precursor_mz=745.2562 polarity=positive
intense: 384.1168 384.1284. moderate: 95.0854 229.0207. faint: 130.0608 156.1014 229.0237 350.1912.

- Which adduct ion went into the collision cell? [2M+Na]+
- Deduce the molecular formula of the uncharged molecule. C19H20FNO5
- Give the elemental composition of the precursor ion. C38H40F2N2NaO10+
- Assign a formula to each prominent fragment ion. 156.1014 C8H14NO2+; 130.0608 C7H9NNa+; 95.0854 C7H11+
- Best-matching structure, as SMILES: O=C(NCC(C(=O)O)C1CCOCC1)c1ccc(-c2ccc(F)cc2)o1
- Common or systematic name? 3-{[5-(4-fluorophenyl)furan-2-yl]formamido}-2-(oxan-4-yl)propanoic acid
- Instrument: Bruker timsTOF Pro 2
- Which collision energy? 60 eV
- CCS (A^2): 272.4
